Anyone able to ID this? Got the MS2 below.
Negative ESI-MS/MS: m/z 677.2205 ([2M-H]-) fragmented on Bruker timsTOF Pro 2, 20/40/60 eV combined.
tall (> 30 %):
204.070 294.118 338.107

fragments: 338.107 C16H20NO5S-; 294.118 C15H20NO3S-; 204.070 C8H14NO3S-
formula: C16H21NO5S
smiles: Cc1ccc(S(=O)(=O)N2CC3(CCC3)OCC2C)cc1C(=O)O
